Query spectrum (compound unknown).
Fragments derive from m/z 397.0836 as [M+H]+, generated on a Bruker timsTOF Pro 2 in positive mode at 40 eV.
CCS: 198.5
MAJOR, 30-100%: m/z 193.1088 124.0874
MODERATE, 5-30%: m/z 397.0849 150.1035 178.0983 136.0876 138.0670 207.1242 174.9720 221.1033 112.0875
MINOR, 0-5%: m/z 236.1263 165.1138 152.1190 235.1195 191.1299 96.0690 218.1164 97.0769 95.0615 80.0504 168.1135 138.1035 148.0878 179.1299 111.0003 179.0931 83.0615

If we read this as [M+H]+, the neutral should be 397.0836 - 1.0073 = 396.0763 Da.
221 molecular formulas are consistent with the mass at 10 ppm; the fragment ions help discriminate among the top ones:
C10H18Cl2N10OS +0.1 ppm, 100%
C11H15F3N8OS2 +0.2 ppm, 100%
C13H13FN8O4S -0.3 ppm, 100%
C13H18F6N2OS2 -0.4 ppm, 100%
C17H18Cl2N4O3 +1.8 ppm, 100%
Tied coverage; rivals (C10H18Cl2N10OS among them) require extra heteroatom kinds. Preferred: C17H18Cl2N4O3, +1.8 ppm, RDBE 10.
MS2 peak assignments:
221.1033 C10H13N4O2+, loss of C7H6Cl2O
207.1242 C10H15N4O+, loss of C7H4Cl2O2
193.1088 C9H13N4O+, loss of C8H6Cl2O2
178.0983 C9H12N3O+, loss of C8H7Cl2NO2
174.9720 C7H5Cl2O+, loss of C10H14N4O2
150.1035 C8H12N3+, loss of C9H7Cl2NO3
138.0670 C6H8N3O+, loss of C11H11Cl2NO2
136.0876 C7H10N3+, loss of C10H9Cl2NO3
124.0874 C6H10N3+, loss of C11H9Cl2NO3
For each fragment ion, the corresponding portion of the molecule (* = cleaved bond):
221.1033 *C(=O)NC1CCN(c2cc(C)nn2C)C1=O
193.1088 *NC1CCN(c2cc(C)nn2C)C1=O
178.0983 *C1CCN(c2cc(C)nn2C)C1=O
174.9720 *COc1cc(Cl)cc(Cl)c1
In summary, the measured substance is Cc1cc(N2CCC(NC(=O)COc3cc(Cl)cc(Cl)c3)C2=O)n(C)n1, of composition C17H18Cl2N4O3.
